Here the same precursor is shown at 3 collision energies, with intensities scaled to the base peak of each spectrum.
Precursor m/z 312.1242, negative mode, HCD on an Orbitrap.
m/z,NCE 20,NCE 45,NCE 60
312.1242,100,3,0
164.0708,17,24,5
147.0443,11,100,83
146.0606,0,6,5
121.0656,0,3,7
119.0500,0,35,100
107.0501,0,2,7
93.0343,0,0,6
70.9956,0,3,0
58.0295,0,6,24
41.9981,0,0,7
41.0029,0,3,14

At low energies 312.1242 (C18H18NO4-) dominates the spectrum; 119.0500 (C8H7O-) does so at high energies.
ADDUCT	[M-H]-
FRAGMENTS	164.0708 C9H10NO2-, 147.0443 C9H7O2-, 119.0500 C8H7O-, 58.0295 C2H4NO-, 41.0029 C2HO-
FORMULA	C18H19NO4
SMILES	c1c(CCNC(=O)c2ccccc2CCO)ccc2c1OCO2
